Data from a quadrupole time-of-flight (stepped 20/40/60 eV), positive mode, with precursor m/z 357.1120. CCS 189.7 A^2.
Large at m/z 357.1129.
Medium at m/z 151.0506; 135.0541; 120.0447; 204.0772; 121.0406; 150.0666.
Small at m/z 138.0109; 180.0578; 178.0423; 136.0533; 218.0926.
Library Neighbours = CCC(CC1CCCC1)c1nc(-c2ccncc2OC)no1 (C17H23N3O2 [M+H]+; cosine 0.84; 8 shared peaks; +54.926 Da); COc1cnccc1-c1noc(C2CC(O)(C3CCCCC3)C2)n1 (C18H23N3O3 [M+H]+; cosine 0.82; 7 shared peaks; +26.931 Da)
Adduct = [M+H]+
Candidate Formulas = C18H17ClN4O2 (+2.0 ppm), C13H25O7PS (-3.2 ppm), C13H18Cl2N8 (+4.4 ppm); 110 CHNOPSFCl formulas within 10 ppm
Formula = C18H17ClN4O2
Fragments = 204.0772 C10H10N3O2+, 150.0666 C7H8N3O+, 138.0109 C7H5ClN+
Rdbe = 12
Smiles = COc1cnccc1-c1noc(C2CCN(c3ccccc3Cl)C2)n1
Name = 4-{5-[1-(2-chlorophenyl)pyrrolidin-3-yl]-1,2,4-oxadiazol-3-yl}-3-methoxypyridine
